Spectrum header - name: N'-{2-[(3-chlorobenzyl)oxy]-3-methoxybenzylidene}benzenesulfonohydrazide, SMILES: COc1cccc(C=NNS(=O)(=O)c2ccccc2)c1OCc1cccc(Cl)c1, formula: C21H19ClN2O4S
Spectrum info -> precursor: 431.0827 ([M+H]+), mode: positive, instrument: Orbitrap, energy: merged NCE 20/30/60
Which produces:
91.0538 5
105.0444 8
109.0644 5
125.0149 100
133.0393 9
137.0595 39
147.0551 7
165.0662 8
165.0688 4
166.0774 5
229.0421 5
261.0674 10
273.0790 5
289.0741 7
290.0817 93
431.0835 9
